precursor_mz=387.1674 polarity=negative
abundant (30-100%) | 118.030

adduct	[M+HCOO]-
candidate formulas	C18H22N4O3 (0.0 ppm), C14H26F3N2O2P (+2.3 ppm), C13H28F2N4S2 (-9.2 ppm); 47 CHNOPSFCl formulas within 10 ppm
formula	C18H22N4O3
smiles	O=C(NC1CCN(C(=O)NCc2noc3ccccc23)CC1)C1CC1
instrument	Bruker timsTOF Pro 2
collision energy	20/40/60 eV combined
ccs	194.2
